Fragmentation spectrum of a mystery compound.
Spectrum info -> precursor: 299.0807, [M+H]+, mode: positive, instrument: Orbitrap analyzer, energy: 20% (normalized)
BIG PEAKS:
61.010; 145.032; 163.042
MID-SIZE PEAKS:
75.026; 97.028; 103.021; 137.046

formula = C11H14N4O4S
name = 5'-Methylthioinosine
smiles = CSCC1OC(n2cnc3c(=O)nc[nH]c32)C(O)C1O
